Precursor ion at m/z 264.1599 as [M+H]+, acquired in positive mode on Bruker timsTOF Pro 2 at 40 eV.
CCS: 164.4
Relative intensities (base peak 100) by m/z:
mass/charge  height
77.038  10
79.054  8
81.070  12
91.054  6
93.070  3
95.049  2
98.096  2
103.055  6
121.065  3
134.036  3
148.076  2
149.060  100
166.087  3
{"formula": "C15H21NO3", "smiles": "CCc1ccc(C(=O)NC2CC(O)C2(C)C)c(O)c1"}
